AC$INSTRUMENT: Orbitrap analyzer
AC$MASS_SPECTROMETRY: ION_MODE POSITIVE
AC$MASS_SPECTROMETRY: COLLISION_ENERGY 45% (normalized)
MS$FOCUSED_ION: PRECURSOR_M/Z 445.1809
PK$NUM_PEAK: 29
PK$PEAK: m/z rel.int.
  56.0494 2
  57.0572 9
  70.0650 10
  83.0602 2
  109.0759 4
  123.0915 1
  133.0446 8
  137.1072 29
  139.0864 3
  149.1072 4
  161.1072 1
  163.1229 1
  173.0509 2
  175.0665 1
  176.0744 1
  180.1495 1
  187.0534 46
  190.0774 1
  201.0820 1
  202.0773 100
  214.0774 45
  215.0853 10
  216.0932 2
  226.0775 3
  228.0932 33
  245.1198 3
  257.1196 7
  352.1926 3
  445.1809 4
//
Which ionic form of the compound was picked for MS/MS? [M+H]+. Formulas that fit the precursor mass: C17H30F2N2O7S (-1.2 ppm), C21H25FN6O2S (-1.7 ppm), C15H24F4N6O5 (-1.8 ppm), C20H24N6O6 (-4.7 ppm); 101 CHNOPSFCl formulas within 5 ppm. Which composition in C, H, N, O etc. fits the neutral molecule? C21H25FN6O2S. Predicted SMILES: CCn1nc(C)c(S(=O)(=O)N(C)C2CN(c3ccc(-c4ccc(F)cc4)nn3)C2)c1C.
